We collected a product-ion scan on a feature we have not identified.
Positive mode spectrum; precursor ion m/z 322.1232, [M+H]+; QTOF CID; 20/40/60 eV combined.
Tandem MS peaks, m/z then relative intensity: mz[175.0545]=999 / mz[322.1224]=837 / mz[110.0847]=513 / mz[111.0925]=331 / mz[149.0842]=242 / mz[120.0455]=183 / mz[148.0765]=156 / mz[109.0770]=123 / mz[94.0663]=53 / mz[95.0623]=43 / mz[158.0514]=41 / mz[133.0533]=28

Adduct [M+H]+ -> M = 322.1232 - 1.0073 = 321.1159 Da
formula_candidates=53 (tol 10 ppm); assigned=C15H19N3O3S; error=+3.8 ppm; rdbe=8
Fragments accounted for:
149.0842 C9H11NO+, loss of C6H9N2O2S
148.0765 C9H10NO+, loss of C6H10N2O2S
120.0455 C7H6NO+, loss of C8H14N2O2S
111.0925 C6H11N2+, loss of C9H9NO3S
110.0847 C6H10N2+, loss of C9H10NO3S
Match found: C15H19N3O3S / Cc1nn(C)c(C)c1S(=O)(=O)N1CC(C)Oc2ccccc21
